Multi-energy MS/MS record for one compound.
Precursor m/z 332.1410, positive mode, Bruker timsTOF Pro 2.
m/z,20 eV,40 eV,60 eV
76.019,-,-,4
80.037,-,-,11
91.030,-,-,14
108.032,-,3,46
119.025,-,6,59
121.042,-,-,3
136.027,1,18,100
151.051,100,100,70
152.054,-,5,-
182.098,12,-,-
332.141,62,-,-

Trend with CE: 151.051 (C7H7N2O2+) dominant early, 136.027 (C6H4N2O2+) dominant late.
adduct: [M+H]+
formula: C17H18FN3O3
name: 2-(4-fluorophenyl)-N-(6-methoxypyridin-3-yl)morpholine-4-carboxamide
smiles: c1cc(C2CN(C(=O)Nc3ccc(OC)nc3)CCO2)ccc1F
